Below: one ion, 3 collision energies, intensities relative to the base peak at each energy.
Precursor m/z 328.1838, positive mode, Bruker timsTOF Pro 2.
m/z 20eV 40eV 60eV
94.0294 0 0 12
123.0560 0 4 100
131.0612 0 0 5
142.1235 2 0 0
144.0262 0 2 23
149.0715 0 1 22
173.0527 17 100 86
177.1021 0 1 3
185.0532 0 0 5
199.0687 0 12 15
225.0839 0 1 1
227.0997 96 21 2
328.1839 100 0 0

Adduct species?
[M+H]+
Determine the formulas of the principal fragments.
227.0997 C11H13F2N2O+; 199.0687 C9H9F2N2O+; 173.0527 C7H7F2N2O+; 149.0715 C8H9N2O+; 144.0262 C6H4F2NO+
Give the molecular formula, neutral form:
C16H23F2N3O2
Report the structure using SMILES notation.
CC1CN(C2CCN(c3ccc(OC(F)F)cn3)CC2)CCO1
